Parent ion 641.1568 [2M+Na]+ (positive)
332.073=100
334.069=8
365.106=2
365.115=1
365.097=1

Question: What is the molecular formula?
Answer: C15H16FNO3S
Question: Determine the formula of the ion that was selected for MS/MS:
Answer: C30H32F2N2NaO6S2+
Question: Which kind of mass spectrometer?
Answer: Bruker timsTOF Pro 2
Question: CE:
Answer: 20 eV
Question: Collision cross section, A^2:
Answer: 237.5
